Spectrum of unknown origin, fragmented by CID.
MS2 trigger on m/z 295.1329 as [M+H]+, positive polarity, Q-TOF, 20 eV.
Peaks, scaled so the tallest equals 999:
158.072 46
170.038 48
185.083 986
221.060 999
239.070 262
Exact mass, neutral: 294.1247. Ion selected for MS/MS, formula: C14H20ClN4O+. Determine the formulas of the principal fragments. 239.070 C10H12ClN4O+; 221.060 C10H10ClN4+; 185.083 C10H9N4+; 170.038 C8H9ClNO+. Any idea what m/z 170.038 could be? C8H9ClNO+. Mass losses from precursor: C4H8 (butene) to 239.070. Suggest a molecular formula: C14H19ClN4O. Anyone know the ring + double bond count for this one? 7. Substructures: alcohol, aniline nitrogen, benzene ring, aryl chloride. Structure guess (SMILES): c1(CNc2cc(CO)ccc2Cl)ncnn1C(C)(C)C.
